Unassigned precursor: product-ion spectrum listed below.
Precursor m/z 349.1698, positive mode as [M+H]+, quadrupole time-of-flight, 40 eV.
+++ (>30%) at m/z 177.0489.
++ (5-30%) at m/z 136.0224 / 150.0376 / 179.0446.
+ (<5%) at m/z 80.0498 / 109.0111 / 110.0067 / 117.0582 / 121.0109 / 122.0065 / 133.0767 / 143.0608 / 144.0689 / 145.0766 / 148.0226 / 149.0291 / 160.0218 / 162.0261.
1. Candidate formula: C17H24N4O2S
2. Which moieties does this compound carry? tertiary amine; carbamate; piperidine; thiophene; pyrazole
3. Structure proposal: CCOC(=O)NC1CCCN(Cc2cn(C)nc2-c2cccs2)C1
4. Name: ethyl N-(1-{[1-methyl-3-(thiophen-2-yl)-1H-pyrazol-4-yl]methyl}piperidin-3-yl)carbamate
